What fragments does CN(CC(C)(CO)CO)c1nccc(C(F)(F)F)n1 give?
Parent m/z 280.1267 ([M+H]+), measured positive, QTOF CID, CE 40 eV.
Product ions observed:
[158.0528[41]  163.0485[34]  169.0453[47]  170.0528[51]  178.0589[56]  190.0592[999]  262.1169[33]]
